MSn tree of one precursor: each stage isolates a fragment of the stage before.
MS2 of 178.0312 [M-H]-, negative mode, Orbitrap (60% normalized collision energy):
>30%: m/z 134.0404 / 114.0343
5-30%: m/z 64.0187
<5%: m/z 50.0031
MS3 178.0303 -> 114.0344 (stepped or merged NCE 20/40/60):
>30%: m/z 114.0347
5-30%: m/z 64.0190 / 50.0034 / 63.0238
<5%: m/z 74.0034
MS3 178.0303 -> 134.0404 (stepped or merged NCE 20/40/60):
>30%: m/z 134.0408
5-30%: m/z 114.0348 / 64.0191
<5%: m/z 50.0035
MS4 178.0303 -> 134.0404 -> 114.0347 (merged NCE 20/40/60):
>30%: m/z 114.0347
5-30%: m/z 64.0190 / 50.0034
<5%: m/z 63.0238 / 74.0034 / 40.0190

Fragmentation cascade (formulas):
C9H5FNO2- -(CHFO2)-> C8H4N-
C9H5FNO2- -(CO2)-> C8H5FN- -(FH)-> C8H4N-
{"formula": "C9H6FNO2", "smiles": "O=C(O)c1c[nH]c2ccc(F)cc12"}
